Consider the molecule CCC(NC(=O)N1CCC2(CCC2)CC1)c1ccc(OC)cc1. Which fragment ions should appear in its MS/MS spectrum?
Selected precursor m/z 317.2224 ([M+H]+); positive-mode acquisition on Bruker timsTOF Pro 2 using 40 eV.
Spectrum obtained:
91.0551 / 0.068 C7H7+, 109.1020 / 0.032 C8H13+, 121.0653 / 1.000 C8H9O+, 126.1285 / 0.032 C8H16N+, 149.0969 / 0.570 C10H13O+, 152.1078 / 0.109 C9H14NO+,
169.1344 / 0.041 C9H17N2O+
CCS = 181.9
